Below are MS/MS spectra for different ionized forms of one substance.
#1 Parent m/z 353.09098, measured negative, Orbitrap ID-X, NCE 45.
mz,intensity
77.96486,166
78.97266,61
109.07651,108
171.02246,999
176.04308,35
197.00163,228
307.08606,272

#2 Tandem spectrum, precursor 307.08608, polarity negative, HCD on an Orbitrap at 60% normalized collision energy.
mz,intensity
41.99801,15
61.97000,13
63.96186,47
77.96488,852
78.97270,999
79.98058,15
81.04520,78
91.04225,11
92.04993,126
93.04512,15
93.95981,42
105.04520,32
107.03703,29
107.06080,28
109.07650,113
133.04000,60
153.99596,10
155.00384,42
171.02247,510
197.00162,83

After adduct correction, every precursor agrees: 308.0928 from 353.09098 as [M+HCOO]-, 308.0934 from 307.08608 as [M-H]-.
Q: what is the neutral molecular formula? C13H16N4O3S
Q: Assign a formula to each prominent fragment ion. from the [M+HCOO]- precursor, 307.08606 C13H15N4O3S-; 197.00163 C7H5N2O3S-; 171.02246 C6H7N2O2S-; 109.07651 C6H9N2-; 77.96486 NO2S-
SMILES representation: CCn1ncc(C(=O)Nc2ccc(S(N)(=O)=O)cc2)c1C
Which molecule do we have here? 1-ethyl-5-methyl-N-(4-sulfamoylphenyl)-1H-pyrazole-4-carboxamide
